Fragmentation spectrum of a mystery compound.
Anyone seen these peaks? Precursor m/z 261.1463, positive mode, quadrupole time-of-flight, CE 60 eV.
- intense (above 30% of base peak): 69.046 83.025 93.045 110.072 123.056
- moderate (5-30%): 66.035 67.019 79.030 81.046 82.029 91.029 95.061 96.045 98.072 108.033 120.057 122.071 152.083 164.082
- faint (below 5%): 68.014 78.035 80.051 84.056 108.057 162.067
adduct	[M+H]+
fragments	152.083 C7H10N3O+; 123.056 C6H7N2O+; 110.072 C5H8N3+; 93.045 C5H5N2+; 81.046 C4H5N2+
formula	C12H16N6O
rdbe	8
smiles	COc1cc(C)nc(N2CC(c3n[nH]c(C)n3)C2)n1
name	4-methoxy-6-methyl-2-[3-(5-methyl-1H-1,2,4-triazol-3-yl)azetidin-1-yl]pyrimidine
